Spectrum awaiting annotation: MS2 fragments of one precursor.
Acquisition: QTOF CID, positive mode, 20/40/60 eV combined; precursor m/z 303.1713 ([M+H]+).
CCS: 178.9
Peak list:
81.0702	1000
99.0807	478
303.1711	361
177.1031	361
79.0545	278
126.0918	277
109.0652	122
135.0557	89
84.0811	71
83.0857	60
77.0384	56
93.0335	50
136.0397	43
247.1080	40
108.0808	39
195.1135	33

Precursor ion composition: C17H23N2O3+. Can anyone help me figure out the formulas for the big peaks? 177.1031 C10H13N2O+, 109.0652 C7H9O+, 99.0807 C6H11O+, 81.0702 C6H9+, 79.0545 C6H7+. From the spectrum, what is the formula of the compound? C17H22N2O3. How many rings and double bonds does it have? 8. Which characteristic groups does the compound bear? benzene ring. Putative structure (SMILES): CCCOc1cccc(-c2noc(C3CCC(C)(C)O3)n2)c1. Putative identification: 5-(5,5-dimethyloxolan-2-yl)-3-(3-propoxyphenyl)-1,2,4-oxadiazole.
